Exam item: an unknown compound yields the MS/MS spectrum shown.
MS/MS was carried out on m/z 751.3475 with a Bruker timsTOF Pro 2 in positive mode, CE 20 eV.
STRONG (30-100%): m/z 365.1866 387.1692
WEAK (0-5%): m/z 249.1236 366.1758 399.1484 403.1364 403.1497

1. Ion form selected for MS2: [2M+Na]+
2. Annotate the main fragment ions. 249.1236 C13H17N2O3+
3. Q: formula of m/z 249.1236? C13H17N2O3+
4. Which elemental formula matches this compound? C22H24N2O3
5. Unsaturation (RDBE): 12
6. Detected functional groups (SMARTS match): amide; benzene ring
7. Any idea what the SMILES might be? CN(C(=O)c1cccc(NC(=O)C2CCCO2)c1)C1CCc2ccccc21
